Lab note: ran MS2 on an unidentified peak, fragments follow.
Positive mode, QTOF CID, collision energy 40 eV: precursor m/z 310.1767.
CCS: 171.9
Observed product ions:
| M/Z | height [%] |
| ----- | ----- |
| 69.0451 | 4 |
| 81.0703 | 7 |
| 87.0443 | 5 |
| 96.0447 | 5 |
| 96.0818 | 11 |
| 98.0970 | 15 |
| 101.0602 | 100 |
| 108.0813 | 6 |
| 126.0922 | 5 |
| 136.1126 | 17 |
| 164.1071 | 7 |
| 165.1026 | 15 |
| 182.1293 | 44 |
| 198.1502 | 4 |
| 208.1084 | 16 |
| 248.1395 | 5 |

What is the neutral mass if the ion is [M+H]+? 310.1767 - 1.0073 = 309.1694 Da.
Mass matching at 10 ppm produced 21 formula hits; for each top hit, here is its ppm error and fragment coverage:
C15H23N3O4 +1.8 ppm, 100%
C9H24N7O3P +5.2 ppm, 94%
C10H21F2N7O2 -9.9 ppm, 86%
The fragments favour C15H23N3O4 (+1.8 ppm; RDBE 6).
Main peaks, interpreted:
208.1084 C10H14N3O2+, loss of C5H10O2
182.1293 C9H16N3O+, loss of C6H8O3
165.1026 C9H13N2O+, loss of C6H11NO3
136.1126 C9H14N+, loss of C6H10N2O4
101.0602 C5H9O2+, loss of C10H15N3O2
All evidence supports C15H23N3O4 with the connectivity Cc1noc(C2(C)CCN(C(=O)C3OCCOC3C)CC2)n1.
